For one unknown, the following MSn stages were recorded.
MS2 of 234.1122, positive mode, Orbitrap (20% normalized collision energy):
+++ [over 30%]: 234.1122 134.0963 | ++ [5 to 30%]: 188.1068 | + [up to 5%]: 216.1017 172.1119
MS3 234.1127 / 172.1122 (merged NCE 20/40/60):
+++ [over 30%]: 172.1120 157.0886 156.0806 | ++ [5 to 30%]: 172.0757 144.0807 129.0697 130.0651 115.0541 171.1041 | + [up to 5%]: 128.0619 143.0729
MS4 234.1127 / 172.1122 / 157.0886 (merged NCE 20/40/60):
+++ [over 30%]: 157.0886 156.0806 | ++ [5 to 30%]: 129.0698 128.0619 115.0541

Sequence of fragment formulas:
C13H16NO3+, minus CH2O3 gives C12H14N+, minus CH3 gives C11H11N+
Question: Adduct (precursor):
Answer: [M+H]+
Question: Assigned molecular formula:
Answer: C13H15NO3
Question: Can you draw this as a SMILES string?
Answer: Cc1ccc(N2CC(C(=O)O)CC2=O)cc1C
